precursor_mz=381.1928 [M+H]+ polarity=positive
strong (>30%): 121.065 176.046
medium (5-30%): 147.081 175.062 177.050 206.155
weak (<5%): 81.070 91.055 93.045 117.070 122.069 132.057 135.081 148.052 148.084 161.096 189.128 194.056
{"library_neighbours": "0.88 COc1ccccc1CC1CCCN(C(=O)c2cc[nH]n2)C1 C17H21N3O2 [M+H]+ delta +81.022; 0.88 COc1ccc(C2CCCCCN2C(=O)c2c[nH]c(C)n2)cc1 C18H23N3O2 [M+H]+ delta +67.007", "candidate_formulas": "C21H24N4O3 (+1.8 ppm), C10H27ClF2N8O3 (-2.0 ppm), C17H29FO8 (+2.3 ppm), C12H29N8O2PS (-4.4 ppm); 68 CHNOPSFCl formulas within 10 ppm", "formula": "C21H24N4O3", "smiles": "COc1ccc(C2CCCCCN2C(=O)c2cnc3c(cnn3C)c2O)cc1", "instrument": "Bruker timsTOF Pro 2", "collision_energy": "40 eV", "ccs": "185.2"}
